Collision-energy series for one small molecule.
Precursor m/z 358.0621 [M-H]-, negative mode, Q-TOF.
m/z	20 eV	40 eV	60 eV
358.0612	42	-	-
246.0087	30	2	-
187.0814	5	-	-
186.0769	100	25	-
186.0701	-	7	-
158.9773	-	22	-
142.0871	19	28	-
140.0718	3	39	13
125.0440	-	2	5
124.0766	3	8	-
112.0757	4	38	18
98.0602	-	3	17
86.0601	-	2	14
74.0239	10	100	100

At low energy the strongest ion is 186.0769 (C8H12NO4-), but at high energy 74.0239 (C2H4NO2-) outgrows it.
What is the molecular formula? C16H19Cl2NO4
Identify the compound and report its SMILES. O=C(O)CN(CCc1ccc(Cl)cc1Cl)C(=O)CC1CCOC1
